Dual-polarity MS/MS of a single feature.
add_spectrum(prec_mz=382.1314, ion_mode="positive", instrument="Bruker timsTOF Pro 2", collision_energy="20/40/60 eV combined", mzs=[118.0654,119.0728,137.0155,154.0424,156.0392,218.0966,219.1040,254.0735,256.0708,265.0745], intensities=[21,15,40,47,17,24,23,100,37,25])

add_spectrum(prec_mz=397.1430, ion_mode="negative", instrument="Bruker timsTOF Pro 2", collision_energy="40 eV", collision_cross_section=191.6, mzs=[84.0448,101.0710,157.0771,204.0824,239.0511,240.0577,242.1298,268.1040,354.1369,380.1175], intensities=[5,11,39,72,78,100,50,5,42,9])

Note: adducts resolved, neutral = 398.1507 from 382.1314 as [M+H-NH3]+, 398.1503 from 397.1430 as [M-H]-.
formula	C21H23ClN4O2
fragments	from the [M-H]- precursor, 354.1369 C20H21ClN3O-; 242.1298 C14H16N3O-; 240.0577 C15H11ClN-; 204.0824 C15H10N-; 157.0771 C10H9N2-
smiles	NC(=O)NCCCC(=O)NCC(c1ccccc1Cl)c1c[nH]c2ccccc12
